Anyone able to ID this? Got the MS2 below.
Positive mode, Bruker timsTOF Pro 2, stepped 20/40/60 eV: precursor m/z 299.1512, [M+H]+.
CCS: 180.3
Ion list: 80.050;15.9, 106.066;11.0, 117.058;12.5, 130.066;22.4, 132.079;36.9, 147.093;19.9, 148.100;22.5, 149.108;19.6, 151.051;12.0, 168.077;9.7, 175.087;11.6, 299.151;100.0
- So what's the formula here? C16H18N4O2
- Assigned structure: Cc1nc(C(=O)NC(c2ccncc2)C2CC2)c(=O)[nH]c1C
